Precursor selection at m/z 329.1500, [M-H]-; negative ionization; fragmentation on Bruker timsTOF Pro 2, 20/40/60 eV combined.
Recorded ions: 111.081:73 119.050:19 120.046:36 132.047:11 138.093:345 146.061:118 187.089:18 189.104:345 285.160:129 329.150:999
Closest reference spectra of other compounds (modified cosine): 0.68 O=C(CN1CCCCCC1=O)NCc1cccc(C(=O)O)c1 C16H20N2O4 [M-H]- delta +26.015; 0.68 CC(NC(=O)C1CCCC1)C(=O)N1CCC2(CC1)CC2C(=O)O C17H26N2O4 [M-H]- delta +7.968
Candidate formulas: C18H22N2O4 (-2.1 ppm), C18H25ClF2O (+3.3 ppm), C14H18N8O2 (+6.1 ppm); 46 CHNOPSFCl formulas within 10 ppm
Which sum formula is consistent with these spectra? C18H22N2O4
Determine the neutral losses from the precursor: CO2 (carbon dioxide) to 285.160
Notes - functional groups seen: carboxylic acid, amide, benzene ring, piperazine
2D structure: O=C(O)c1cccc(C(=O)N2CCN(C(=O)C3CCCC3)CC2)c1
Common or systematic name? 3-(4-cyclopentanecarbonylpiperazine-1-carbonyl)benzoic acid
